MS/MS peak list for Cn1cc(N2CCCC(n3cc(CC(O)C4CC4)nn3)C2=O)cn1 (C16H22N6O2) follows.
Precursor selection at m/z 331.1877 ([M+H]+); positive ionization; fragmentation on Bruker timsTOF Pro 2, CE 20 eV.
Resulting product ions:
91.055 5
110.072 6 C5H8N3+
136.087 8 C7H10N3+
150.103 68 C8H12N3+
160.113 8
162.128 5
178.098 12 C9H12N3O+
179.105 9
193.109 3 C9H13N4O+
285.171 40
313.178 100 C16H21N6O+
331.188 6 C16H23N6O2+
